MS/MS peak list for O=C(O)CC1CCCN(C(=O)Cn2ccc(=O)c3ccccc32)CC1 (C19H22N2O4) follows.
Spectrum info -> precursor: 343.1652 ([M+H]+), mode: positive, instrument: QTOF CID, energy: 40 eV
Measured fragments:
DOMINANT [> 30 %]: 96.081 140.107 156.102 170.118 343.166
INTERMEDIATE [5–30 %]: 93.071 94.065 95.086 110.097 138.092 158.060 159.068 186.056 198.113 325.156
MINOR [≤ 5 %]: 160.076
Ion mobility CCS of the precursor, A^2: 178.3
